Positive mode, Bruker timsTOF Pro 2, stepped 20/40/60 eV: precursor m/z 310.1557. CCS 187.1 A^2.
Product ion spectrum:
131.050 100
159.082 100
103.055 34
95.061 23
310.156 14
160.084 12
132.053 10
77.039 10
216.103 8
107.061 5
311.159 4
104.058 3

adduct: [M+H]+
precursor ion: C18H20N3O2+
diagnostic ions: 77.039 = phenyl
formula: C18H19N3O2
rdbe: 11
smiles: O=C(CNC(=O)c1ccc(C2CCC2)cc1)Nc1cccnc1
name: 2-[(4-cyclobutylphenyl)formamido]-N-(pyridin-3-yl)acetamide
